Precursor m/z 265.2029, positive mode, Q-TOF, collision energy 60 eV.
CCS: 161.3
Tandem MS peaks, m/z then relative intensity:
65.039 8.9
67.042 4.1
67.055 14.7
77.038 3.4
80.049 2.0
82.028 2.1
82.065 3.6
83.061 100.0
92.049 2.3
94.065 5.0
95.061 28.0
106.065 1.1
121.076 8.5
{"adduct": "[M+H]+", "formula": "C14H24N4O", "name": "N-methyl-4-(4-methyl-1H-pyrazol-1-yl)-N-(propan-2-yl)piperidine-1-carboxamide", "smiles": "Cc1cnn(C2CCN(C(=O)N(C)C(C)C)CC2)c1"}
